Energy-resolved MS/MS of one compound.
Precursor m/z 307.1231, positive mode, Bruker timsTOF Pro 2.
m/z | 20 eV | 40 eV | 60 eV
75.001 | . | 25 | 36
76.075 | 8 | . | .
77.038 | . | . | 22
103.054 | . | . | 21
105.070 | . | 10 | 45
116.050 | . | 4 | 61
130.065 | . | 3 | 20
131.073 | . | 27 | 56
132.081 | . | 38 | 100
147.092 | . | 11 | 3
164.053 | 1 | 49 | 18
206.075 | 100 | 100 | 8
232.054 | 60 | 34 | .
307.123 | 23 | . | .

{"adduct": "[M+H]+", "fragments": "232.054 C11H10N3OS+, 206.075 C10H12N3S+, 105.070 C8H9+, 103.054 C8H7+, 77.038 C6H5+", "formula": "C14H18N4O2S", "smiles": "c1c(C)cc(C)cc1-c1nnc(NC(=O)NC(C)CO)s1", "name": "1-[5-(3,5-dimethylphenyl)-1,3,4-thiadiazol-2-yl]-3-[(2S)-1-hydroxypropan-2-yl]urea"}
